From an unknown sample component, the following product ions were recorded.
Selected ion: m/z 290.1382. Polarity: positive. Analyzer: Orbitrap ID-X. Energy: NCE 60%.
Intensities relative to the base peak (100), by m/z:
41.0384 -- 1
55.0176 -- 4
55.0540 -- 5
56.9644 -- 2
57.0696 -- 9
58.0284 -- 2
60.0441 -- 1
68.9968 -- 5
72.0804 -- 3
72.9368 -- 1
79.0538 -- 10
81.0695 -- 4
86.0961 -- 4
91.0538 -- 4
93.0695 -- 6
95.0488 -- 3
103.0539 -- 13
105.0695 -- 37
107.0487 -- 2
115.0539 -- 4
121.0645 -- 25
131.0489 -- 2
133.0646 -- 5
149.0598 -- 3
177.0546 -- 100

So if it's [M+H]+, the molecule itself is 290.1382 - 1.0073 = 289.1309 Da.
Exam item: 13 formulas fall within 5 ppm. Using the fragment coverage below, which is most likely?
C14H21F2NOS -0.9 ppm, 93%
C16H19NO4 -1.7 ppm, 99%
C9H16FN7O3 +3.7 ppm, 96%
C9H19N7O2S -4.0 ppm, 96%
Going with C16H19NO4 here - most fragments fit it, -1.7 ppm off, RDBE 8.
Fragment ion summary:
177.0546 C10H9O3+, loss of C6H11NO
133.0646 C9H9O+, loss of C7H11NO3
103.0539 C8H7+, loss of C8H13NO4
57.0696 C4H9+, loss of C12H11NO4; butyl cation
55.0540 C4H7+, loss of C12H13NO4
Assign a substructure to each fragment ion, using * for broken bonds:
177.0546 *Oc1ccc2c(C)cc(=O)oc2c1
57.0696 *CC(C)C
55.0540 *CC(C)C
Class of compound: Coumarins and derivatives
Match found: C16H19NO4 / Cc1cc(=O)oc2cc(OCC(=O)NCC(C)C)ccc12
